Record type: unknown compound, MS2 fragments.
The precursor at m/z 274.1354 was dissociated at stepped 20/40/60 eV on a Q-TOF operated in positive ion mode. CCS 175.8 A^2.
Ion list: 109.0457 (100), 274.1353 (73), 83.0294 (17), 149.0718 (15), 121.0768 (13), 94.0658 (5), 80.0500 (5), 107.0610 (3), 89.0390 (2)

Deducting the [M+H]+ adduct from the precursor gives 274.1354 - 1.0073 = 273.1281 Da.
Formula: C15H16FN3O, +1.4 ppm, RDBE 9 (one of 16 candidates at 10 ppm).
Sub-formulas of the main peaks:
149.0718 C8H9N2O+, loss of C7H8FN
109.0457 C7H6F+, loss of C8H11N3O; fluorobenzyl
80.0500 C5H6N+, loss of C10H11FN2O
Substructures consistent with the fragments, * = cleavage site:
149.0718 *C(=O)C1CC1c1cnn(C)c1
109.0457 *Cc1ccccc1F
Structure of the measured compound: N-[(2-fluorophenyl)methyl]-2-(1-methyl-1H-pyrazol-4-yl)cyclopropane-1-carboxamide, C15H16FN3O, Cn1cc(C2CC2C(=O)NCc2ccccc2F)cn1.
